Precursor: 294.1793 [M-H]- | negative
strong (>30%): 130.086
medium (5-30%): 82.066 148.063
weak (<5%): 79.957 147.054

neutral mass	295.1896
formula	C15H25N3O3
rdbe	5
smiles	c1(CCC(=O)NC(CC(C)C)C(=O)O)c(C)nn(C)c1C
instrument	Bruker timsTOF Pro 2
collision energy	60 eV
ccs	173.8
